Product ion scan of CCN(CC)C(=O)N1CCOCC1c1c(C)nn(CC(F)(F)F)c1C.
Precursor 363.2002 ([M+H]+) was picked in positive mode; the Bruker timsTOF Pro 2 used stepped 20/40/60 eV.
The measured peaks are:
m/z,int,annotation
72.044,20,C3H6NO+
100.076,61,C5H10NO+
109.076,5,C6H9N2+
124.037,4,
143.118,15,C7H15N2O+
159.073,3,C7H9F2N2+
179.079,8,C7H10F3N2+
185.129,8,C9H17N2O2+
203.080,5,C9H10F3N2+
221.090,14,C9H12F3N2O+
290.112,4,C12H15F3N3O2+
363.200,100,C16H26F3N4O2+
